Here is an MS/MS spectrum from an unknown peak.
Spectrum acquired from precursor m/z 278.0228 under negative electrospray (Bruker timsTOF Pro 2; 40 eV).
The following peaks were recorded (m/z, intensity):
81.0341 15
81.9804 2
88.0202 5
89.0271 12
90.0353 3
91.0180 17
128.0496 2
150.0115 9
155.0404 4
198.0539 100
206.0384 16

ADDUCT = [M-H]-
NEUTRAL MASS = 279.0298
FRAGMENTS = 206.0384 C11H9ClNO-, 91.0180 C6H3O-, 89.0271 C6H3N-, 88.0202 C6H2N-, 81.0341 C5H5O-
FORMULA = C13H10ClNO4
SMILES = Cc1ccc(C(=O)Nc2cc(Cl)cc(C(=O)O)c2)o1
NAME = 3-chloro-5-(5-methylfuran-2-amido)benzoic acid
